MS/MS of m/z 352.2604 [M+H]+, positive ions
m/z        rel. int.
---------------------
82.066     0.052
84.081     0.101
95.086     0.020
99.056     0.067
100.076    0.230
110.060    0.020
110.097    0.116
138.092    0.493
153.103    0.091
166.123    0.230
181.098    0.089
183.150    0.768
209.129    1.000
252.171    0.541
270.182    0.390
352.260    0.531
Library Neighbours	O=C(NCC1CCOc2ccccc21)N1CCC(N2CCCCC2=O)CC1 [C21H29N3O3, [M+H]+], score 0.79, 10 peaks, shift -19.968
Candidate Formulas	C19H33N3O3 (+2.7 ppm), C17H30FN7 (-4.4 ppm), C14H34ClN7O (+5.1 ppm), C16H35ClFN5 (-9.6 ppm); 17 CHNOPSFCl formulas within 10 ppm
Formula	C19H33N3O3
Diagnostic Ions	84.081 = tetrahydropyridinium (piperidine type)
Rdbe	5
Smiles	O=C(NCCOC1CCCCC1)N1CCC(N2CCCCC2=O)CC1
Instrument	Bruker timsTOF Pro 2
Collision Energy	stepped 20/40/60 eV
Ccs	189.2
